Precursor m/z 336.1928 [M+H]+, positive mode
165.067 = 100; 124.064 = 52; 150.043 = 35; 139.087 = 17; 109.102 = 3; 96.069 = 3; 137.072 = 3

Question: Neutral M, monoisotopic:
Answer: 335.1845
Question: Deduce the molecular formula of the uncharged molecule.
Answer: C17H25N3O4
Question: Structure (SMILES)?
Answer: C1(C)(C)C(C(=O)O)CC1C(C)NC(=O)Nc1cc(C)cnc1OC
Question: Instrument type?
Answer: Bruker timsTOF Pro 2
Question: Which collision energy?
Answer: 40 eV
Question: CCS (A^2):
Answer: 186.0
